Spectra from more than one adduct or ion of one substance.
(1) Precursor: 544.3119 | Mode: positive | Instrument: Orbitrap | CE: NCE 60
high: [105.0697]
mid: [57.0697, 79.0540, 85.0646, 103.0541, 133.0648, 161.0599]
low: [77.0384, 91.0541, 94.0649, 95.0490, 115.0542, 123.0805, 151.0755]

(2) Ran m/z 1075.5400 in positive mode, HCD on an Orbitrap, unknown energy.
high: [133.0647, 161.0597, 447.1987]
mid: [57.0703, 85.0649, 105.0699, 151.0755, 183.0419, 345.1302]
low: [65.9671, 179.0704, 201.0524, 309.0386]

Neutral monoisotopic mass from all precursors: 526.2781 from 544.3119 as [M+NH4]+; 526.2754 from 1075.5400 as [2M+Na]+.
1. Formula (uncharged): C27H42O10
2. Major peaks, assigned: from the [2M+Na]+ precursor, 447.1987 C22H32NaO8+; 345.1302 C17H22NaO6+; 161.0597 C10H9O2+; 133.0647 C9H9O+; 105.0699 C8H9+
3. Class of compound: Organic acids and derivatives > Carboxylic acids and derivatives > Tetracarboxylic acids and derivatives
4. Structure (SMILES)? CC(=O)OC1CC2C(COC(=O)CC(C)C)=COC(OC(=O)CC(C)C)C2C1(O)COC(=O)CC(C)C
